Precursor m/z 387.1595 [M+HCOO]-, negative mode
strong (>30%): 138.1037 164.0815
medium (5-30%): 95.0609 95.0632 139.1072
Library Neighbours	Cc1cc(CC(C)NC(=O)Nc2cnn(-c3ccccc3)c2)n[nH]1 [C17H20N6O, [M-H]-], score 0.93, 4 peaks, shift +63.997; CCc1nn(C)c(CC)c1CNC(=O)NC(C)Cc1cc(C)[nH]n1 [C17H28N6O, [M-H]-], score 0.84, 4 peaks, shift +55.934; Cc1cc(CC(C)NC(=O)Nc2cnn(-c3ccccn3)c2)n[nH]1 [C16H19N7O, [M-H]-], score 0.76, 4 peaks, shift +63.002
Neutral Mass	342.1604
Formula	C17H19FN6O
Precursor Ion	C18H20FN6O3-
Fragments	164.0815 C8H10N3O-; 138.1037 C7H12N3-; 95.0609 C5H7N2-
Smiles	Cc1cc(CC(C)NC(=O)Nc2cnn(-c3ccccc3F)c2)n[nH]1
Instrument	Bruker timsTOF Pro 2
Collision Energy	20/40/60 eV combined
Ccs	197.7
